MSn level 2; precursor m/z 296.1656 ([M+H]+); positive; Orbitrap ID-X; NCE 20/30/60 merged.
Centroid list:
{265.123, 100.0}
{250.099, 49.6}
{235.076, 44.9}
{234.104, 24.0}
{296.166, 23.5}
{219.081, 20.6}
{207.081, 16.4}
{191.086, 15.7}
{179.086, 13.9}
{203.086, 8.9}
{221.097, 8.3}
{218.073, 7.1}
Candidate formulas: C13H27Cl2N3 (+0.4 ppm), C14H24F3NS (+0.6 ppm), C19H21NO2 (+3.7 ppm); 10 CHNOPSFCl formulas within 5 ppm
Suggest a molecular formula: C19H21NO2
Major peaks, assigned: 265.123 C18H17O2+; 250.099 C17H14O2+; 235.076 C16H11O2+; 234.104 C17H14O+; 219.081 C16H11O+; 207.081 C15H11O+; 191.086 C15H11+; 179.086 C14H11+
Observed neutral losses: CH5N (methylamine) to 265.123
Unsaturation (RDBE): 10
What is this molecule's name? Nuciferine
In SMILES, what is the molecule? COc1cc2c3c(c1OC)-c1ccccc1CC3N(C)CC2
